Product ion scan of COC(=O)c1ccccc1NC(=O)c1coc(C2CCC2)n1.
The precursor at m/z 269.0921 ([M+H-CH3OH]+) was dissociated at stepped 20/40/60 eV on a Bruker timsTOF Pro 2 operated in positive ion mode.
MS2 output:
m/z 213.0663;100[C12H9N2O2+] 241.0979;43[C14H13N2O2+] 269.0922;32[C15H13N2O3+] 195.0557;24[C12H7N2O+] 114.0343;16[C8H4N+] 130.0291;8[C8H4NO+] 132.0451;6[C8H6NO+] 241.0613;6[C13H9N2O3+] 104.0497;5[C7H6N+] 146.0244;5[C8H4NO2+] 90.0343;4[C6H4N+] 77.0396;4[C6H5+] 142.0292;4[C9H4NO+].
CCS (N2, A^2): 173.6
